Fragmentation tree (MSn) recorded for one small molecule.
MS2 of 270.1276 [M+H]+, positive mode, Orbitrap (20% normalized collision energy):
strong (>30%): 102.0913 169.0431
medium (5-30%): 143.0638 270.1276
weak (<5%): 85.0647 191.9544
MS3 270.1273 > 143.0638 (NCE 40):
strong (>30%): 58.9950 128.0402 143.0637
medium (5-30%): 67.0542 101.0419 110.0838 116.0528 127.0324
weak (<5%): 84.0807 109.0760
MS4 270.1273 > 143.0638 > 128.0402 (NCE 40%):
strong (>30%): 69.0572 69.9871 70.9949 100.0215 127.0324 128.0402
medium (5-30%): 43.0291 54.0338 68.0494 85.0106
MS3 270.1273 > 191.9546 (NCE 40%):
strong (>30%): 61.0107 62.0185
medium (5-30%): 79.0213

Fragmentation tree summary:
C12H20N3O2S+ -(C6H9NO2)-> C6H11N2S+ -(CH3)-> C5H8N2S+
{"formula": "C12H19N3O2S", "smiles": "CCc1nc(NC(=O)NCC2CCCO2)sc1C"}
